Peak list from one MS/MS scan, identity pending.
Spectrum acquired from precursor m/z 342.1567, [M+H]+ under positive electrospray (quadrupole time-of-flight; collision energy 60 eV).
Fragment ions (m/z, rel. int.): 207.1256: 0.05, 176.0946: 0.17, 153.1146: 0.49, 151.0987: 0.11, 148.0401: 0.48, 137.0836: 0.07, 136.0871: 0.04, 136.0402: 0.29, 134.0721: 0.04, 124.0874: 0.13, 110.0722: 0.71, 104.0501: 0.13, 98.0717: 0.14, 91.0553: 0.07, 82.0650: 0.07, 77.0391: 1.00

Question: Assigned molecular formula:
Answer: C17H19N5O3
Question: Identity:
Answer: 3-(3-{3-ethyl-5H,6H,7H,8H-[1,2,4]triazolo[4,3-a]pyrazin-7-yl}-3-oxopropyl)-2,3-dihydro-1,3-benzoxazol-2-one
Question: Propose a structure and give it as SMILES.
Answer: CCc1nnc2n1CCN(C(=O)CCn1c(=O)oc3ccccc31)C2
